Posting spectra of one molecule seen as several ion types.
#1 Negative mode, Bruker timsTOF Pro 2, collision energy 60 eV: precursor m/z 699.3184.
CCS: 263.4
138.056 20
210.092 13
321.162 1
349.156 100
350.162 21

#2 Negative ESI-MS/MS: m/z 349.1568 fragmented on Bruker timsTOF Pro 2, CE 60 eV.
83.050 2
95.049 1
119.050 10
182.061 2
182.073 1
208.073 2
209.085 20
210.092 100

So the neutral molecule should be 350.1628 from 699.3184 as [2M-H]-; 350.1641 from 349.1568 as [M-H]-.
Predicted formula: C21H22N2O3. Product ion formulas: from the [2M-H]- precursor, 349.156 C21H21N2O3-; 210.092 C14H12NO-; 138.056 C7H8NO2-. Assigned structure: O=C1CCCCC(C(=O)Nc2cccc(-c3ccc4c(c3)CCO4)c2)N1.
